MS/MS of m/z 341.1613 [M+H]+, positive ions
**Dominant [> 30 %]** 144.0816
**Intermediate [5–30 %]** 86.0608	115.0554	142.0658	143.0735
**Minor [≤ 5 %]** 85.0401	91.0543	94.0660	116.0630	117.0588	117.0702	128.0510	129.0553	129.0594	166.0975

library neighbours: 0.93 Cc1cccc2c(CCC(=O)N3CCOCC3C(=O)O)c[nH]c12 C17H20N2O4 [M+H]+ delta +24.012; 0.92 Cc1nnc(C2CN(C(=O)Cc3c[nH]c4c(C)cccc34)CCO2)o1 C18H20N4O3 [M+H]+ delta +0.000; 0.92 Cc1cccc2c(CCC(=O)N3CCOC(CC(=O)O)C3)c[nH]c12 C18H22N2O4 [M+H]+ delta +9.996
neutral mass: 340.1535
formula: C18H20N4O3
smiles: Cc1nnc(C2COCCN2C(=O)Cc2c[nH]c3c(C)cccc23)o1
instrument: Bruker timsTOF Pro 2
collision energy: 60 eV
ccs: 177.0
